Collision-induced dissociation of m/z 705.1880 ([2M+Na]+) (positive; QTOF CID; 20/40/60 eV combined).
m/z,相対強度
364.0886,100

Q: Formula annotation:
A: C15H14F3N3O3
Q: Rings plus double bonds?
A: 9
